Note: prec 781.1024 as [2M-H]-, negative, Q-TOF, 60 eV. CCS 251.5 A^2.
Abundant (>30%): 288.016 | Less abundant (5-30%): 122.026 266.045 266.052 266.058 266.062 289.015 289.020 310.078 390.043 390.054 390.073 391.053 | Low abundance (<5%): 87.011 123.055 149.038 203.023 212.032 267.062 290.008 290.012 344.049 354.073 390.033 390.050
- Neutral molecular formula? C15H13ClF3N3O4
- State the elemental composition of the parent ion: C30H25Cl2F6N6O8-
- Top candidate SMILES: CC(O)(CNc1cnn(-c2cccc(C(F)(F)F)c2)c(=O)c1Cl)C(=O)O
